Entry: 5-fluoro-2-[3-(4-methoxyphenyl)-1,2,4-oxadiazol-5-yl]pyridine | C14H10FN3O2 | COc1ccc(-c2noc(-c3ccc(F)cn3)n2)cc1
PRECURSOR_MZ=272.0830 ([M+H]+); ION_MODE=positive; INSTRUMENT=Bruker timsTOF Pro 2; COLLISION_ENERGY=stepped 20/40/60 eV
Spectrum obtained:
<peaks>
75.0113   3,
76.0190   15,
96.0248   100,
114.0355   3,
124.0199   52,
272.0837   11
</peaks>
